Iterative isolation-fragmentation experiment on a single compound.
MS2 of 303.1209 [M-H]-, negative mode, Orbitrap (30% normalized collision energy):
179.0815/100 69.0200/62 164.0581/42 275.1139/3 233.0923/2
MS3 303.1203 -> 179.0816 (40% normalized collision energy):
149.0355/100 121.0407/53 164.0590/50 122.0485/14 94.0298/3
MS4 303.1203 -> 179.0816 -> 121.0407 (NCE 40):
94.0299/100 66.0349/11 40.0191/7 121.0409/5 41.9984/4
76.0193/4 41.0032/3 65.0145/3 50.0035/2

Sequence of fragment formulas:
C13H15N6O3- -(C4H4N4O)-> C9H11N2O2- -(C3H6O)-> C6H5N2O-
Formula	C13H16N6O3
Smiles	COc1ccc(NC(C)=O)cc1NC(=O)CCn1cnnn1
